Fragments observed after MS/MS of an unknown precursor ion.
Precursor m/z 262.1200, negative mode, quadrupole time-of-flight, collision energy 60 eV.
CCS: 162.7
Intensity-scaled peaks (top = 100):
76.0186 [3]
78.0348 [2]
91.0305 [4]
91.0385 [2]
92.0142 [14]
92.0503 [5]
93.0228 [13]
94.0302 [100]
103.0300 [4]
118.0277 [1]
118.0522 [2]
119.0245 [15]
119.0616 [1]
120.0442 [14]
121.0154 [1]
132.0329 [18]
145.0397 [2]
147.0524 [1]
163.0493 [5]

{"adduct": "[M-H]-", "formula": "C13H17N3O3", "smiles": "CC(NC(=O)c1cccnc1O)C(=O)N1CCCC1"}
